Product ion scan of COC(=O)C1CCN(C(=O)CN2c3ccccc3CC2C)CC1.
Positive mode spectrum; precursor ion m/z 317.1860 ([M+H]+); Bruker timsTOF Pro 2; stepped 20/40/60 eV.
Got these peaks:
large [over 30%]: 146.0976 [C10H12N+]
medium [5 to 30%]: 117.0582 [C8H7N+] / 118.0658 [C8H8N+] / 130.0660 [C9H8N+] / 131.0735 [C9H9N+] / 317.1866 [C18H25N2O3+]
